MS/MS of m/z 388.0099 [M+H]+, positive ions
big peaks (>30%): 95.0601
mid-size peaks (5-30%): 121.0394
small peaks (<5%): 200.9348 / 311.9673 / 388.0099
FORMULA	C17H11BrFN3O2
FRAGMENTS	121.0394 C6H5N2O+; 95.0601 C5H7N2+
SMILES	O=C(Nc1cccnc1)c1cc(C(=O)c2c(F)cccc2Br)c[nH]1
NAME	ERK5-IN-2
INSTRUMENT	Orbitrap ID-X
COLLISION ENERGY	NCE 30
